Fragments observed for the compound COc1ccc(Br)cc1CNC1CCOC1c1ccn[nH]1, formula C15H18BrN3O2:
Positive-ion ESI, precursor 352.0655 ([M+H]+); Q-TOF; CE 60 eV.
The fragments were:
168.9652 , 100 = C7H6Br+ | 90.0466 , 56 = C7H6+ | 89.0389 , 27 = C7H5+ | 92.0623 , 5 = C7H8+ | 198.9760 , 5 = C8H8BrO+ | 81.0450 , 3 = C4H5N2+ | 170.9806 , 2 = C7H8Br+
Ion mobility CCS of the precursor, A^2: 173.5
